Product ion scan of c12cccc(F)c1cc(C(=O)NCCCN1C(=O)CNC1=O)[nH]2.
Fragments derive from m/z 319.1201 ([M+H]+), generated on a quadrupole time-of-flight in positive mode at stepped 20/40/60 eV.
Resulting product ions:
| m/z | rel. int. | ion |
|---|---|---|
| 162.0358 | 100 | C9H5FNO+ |
| 141.0666 | 60 |  |
| 107.0296 | 54 |  |
| 134.0407 | 37 | C8H5FN+ |
| 158.0933 | 31 | C6H12N3O2+ |
| 184.0724 | 20 | C7H10N3O3+ |
| 136.0564 | 18 | C8H7FN+ |
| 319.1205 | 14 | C15H16FN4O3+ |
| 113.0350 | 9 | C4H5N2O2+ |
| 113.0715 | 6 | C5H9N2O+ |
| 85.0399 | 6 | C3H5N2O+ |
| 140.0823 | 5 | C6H10N3O+ |
CCS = 174.8
